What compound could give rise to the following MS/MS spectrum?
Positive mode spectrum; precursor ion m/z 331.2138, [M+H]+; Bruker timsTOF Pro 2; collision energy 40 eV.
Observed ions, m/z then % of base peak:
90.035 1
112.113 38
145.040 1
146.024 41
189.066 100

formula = C18H26N4O2
smiles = CN1CCCC(CN(C)c2nc3ccccc3c(=O)n2CCO)C1
